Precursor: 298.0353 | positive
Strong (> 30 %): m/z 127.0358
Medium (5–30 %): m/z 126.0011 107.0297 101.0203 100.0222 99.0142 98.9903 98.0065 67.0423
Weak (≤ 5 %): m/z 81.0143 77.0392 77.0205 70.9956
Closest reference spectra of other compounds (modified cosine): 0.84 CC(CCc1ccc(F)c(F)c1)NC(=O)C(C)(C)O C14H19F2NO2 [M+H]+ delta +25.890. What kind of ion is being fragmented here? [M+H]+. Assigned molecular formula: C13H9F2NO3S. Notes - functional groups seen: carboxylic acid, amide, benzene ring, thiophene, aryl fluoride. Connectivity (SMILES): O=C(Cc1ccc(F)c(F)c1)Nc1cc(C(=O)O)cs1. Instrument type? Bruker timsTOF Pro 2. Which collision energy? 60 eV. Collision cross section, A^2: 169.4.
